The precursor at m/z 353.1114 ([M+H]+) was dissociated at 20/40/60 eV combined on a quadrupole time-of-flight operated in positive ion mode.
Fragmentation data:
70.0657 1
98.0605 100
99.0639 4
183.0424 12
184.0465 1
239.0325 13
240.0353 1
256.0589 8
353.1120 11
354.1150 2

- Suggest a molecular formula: C17H15F3N2O3
- Top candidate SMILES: CN1CC(NC(=O)c2ccc(-c3cccc(C(F)(F)F)c3)o2)CC1=O
- Chemical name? N-(1-methyl-5-oxopyrrolidin-3-yl)-5-[3-(trifluoromethyl)phenyl]furan-2-carboxamide
